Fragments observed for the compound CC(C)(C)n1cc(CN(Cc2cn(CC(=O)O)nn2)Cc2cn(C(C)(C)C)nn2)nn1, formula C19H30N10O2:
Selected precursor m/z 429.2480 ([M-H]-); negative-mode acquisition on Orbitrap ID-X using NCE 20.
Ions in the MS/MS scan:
429.2471 100 C19H29N10O2-
329.2439 2
329.1946 12 C14H21N10-
301.1883 16
273.1827 5 C14H21N6-
218.1404 7
205.1704 9
190.1346 2
96.0815 3
